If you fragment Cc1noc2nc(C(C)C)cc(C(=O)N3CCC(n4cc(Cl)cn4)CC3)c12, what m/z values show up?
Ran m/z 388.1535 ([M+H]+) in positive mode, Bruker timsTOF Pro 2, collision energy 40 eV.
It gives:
INTENSE, >30%	205.0979 / 232.1087
MODERATE, 5-30%	120.0814 / 136.0762 / 162.0827 / 177.1025 / 189.0663 / 190.0734 / 203.0813 / 220.1087
FAINT, <5%	115.0062 / 147.0556 / 217.0852 / 218.0923 / 286.1543 / 388.1549
